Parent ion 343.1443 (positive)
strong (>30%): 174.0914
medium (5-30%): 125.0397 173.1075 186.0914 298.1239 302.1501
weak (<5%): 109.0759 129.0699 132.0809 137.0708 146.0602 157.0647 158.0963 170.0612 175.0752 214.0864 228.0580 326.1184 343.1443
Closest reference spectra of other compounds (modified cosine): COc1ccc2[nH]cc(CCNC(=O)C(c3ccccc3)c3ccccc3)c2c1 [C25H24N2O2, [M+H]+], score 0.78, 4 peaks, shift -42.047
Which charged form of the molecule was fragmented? [M+H]+
Theoretical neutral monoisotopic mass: 342.1380
Candidate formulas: C9H17F3N8O3 (-1.6 ppm), C15H28Cl2O4 (+1.6 ppm), C14H22N4O4S (+2.5 ppm), C19H19FN2O3 (-2.8 ppm), C11H21ClF2N6O2 (-3.6 ppm); 35 CHNOPSFCl formulas within 5 ppm
What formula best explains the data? C19H19FN2O3
Detected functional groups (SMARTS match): amide, lactam, benzene ring, aryl fluoride
Inferred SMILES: O=C(COc1ccc(F)cc1)NC1CCC(=O)NC1c1ccccc1
MS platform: Orbitrap ID-X
Energy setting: 20% (normalized)
